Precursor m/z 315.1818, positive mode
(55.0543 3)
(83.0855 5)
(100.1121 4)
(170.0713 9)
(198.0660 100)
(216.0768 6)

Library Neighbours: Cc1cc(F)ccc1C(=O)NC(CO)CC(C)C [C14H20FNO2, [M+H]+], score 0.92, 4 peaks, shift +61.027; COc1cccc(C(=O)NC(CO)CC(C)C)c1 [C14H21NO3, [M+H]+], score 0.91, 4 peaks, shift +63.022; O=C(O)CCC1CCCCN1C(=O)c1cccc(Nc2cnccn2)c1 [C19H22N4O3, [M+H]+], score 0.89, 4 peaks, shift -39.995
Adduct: [M+H]+
Neutral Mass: 314.1743
Formula: C17H22N4O2
Fragments: 198.0660 C11H8N3O+; 170.0713 C10H8N3+; 83.0855 C6H11+
Rdbe: 9
Smiles: c1(C(=O)NC(CO)C(C)CC)cccc(Nc2ncccn2)c1
Instrument: Orbitrap ID-X
Collision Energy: NCE 30%
